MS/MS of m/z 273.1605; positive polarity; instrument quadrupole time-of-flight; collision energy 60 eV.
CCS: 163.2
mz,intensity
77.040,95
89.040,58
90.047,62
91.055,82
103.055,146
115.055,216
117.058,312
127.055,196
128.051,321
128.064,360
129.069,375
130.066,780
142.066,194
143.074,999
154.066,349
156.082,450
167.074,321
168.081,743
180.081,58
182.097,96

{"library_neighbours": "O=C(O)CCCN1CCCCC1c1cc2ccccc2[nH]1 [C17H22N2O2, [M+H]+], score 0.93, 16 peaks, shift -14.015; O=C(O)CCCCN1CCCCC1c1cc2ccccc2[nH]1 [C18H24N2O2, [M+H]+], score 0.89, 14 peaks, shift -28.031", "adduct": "[M+H]+", "formula": "C16H20N2O2", "fragments": "168.081 C12H10N+; 156.082 C11H10N+; 143.074 C10H9N+; 130.066 C9H8N+; 129.069 C10H9+", "groups": "carboxylic acid, tertiary amine, benzene ring, indole, piperidine", "smiles": "O=C(O)CCN1CCCCC1c1cc2ccccc2[nH]1"}
